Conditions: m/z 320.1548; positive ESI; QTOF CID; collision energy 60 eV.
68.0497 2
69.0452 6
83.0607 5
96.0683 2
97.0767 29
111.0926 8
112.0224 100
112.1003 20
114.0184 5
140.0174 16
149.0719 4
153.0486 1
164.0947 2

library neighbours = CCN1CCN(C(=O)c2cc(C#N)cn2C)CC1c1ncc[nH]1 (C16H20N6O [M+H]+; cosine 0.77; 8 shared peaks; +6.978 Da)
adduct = [M+H]+
formula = C15H21N5OS
fragments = 112.1003 C6H12N2+; 112.0224 C5H6NS+; 97.0767 C5H9N2+
smiles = C1C(c2ncc[nH]2)N(CC)CCN1C(=O)c1cnc(CC)s1
name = 1-ethyl-4-(2-ethyl-1,3-thiazole-5-carbonyl)-2-(1H-imidazol-2-yl)piperazine
